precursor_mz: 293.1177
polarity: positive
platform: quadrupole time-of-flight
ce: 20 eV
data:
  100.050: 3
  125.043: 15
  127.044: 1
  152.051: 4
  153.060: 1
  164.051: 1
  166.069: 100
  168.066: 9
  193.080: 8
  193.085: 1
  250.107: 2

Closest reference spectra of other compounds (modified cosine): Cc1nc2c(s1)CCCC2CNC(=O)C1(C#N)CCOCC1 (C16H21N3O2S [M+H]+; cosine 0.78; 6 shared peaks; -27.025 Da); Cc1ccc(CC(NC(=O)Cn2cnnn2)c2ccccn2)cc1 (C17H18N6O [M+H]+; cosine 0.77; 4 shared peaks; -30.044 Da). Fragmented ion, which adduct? [M+H]+. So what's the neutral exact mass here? 292.1106. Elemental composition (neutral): C12H16N6OS. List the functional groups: amide, thiazole. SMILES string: Cc1nc2c(s1)CCCC2CNC(=O)Cn1cnnn1. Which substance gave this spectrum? N-[(2-methyl-4,5,6,7-tetrahydro-1,3-benzothiazol-4-yl)methyl]-2-(1H-1,2,3,4-tetrazol-1-yl)acetamide.
